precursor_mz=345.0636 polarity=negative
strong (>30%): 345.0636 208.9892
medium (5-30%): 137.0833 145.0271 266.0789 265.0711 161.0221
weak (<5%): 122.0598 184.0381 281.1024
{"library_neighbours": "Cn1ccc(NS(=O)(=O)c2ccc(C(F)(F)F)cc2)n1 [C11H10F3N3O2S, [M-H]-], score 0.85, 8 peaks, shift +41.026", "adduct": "[M-H]-", "neutral_mass": "346.0711", "formula": "C13H13F3N4O2S", "fragments": "208.9892 C7H4F3O2S-; 145.0271 C7H4F3-; 137.0833 C6H9N4-; 122.0598 C5H6N4-", "rdbe": "8", "smiles": "CN(C)c1ncc(NS(=O)(=O)c2cccc(C(F)(F)F)c2)cn1", "instrument": "Orbitrap ID-X", "collision_energy": "merged NCE 20/60"}
